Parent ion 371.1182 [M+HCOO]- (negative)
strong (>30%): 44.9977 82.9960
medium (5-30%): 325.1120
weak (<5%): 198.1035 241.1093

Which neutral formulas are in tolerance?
C17H18N4OS (-0.4 ppm), C13H21ClF2N2O3 (-2.7 ppm), C14H19FN4O2S (-3.9 ppm), C10H15FN10S (+4.3 ppm), C11H20ClF5N2O (+4.8 ppm); 27 CHNOPSFCl formulas within 5 ppm
Elemental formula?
C17H18N4OS
Predicted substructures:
amide, nitrile, pyridine, piperidine, thiophene
Please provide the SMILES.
C1CC(CNC(=O)c2cccs2)CCN1c1ncccc1C#N
Instrument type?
Orbitrap ID-X, MSn scans merged into one pseudo-MS2
CE:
merged NCE 15/20/40/60
